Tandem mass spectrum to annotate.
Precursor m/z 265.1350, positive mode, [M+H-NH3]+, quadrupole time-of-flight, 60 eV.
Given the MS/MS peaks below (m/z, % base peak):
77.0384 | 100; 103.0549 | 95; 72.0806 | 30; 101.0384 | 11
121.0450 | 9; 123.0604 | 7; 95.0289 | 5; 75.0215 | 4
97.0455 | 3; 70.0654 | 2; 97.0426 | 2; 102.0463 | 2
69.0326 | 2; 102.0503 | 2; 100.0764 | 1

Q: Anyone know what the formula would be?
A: C14H20FN3O2
Q: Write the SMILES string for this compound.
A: CC(C)(CNC(=O)NCCc1cccc(F)c1)C(N)=O
